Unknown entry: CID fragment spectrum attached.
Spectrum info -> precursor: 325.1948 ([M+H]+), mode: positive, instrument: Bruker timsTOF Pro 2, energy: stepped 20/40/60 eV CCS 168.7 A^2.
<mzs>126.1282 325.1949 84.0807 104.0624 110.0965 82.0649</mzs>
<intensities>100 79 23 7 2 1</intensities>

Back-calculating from [M+H]+, 325.1948 - 1.0073 yields a neutral mass of 324.1875 Da.
Filtering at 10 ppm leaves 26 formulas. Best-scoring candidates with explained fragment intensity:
C15H22F2N6 +0.4 ppm, 100%
C17H28N2O2S +1.2 ppm, 100%
C13H24N8S +9.4 ppm, 100%
While C17H28N2O2S and C15H22F2N6 explain an equal share of the peaks, the assignment goes to C17H28N2O2S (+1.2 ppm, RDBE 5).
Main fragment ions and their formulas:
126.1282 C8H16N+, loss of C9H13NO2S
104.0624 C8H8+, loss of C9H21N2O2S
84.0807 C5H10N+, loss of C12H19NO2S; tetrahydropyridinium (piperidine type)
Match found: C17H28N2O2S / CC(C)N1CCC(NCc2ccc(CS(C)(=O)=O)cc2)CC1
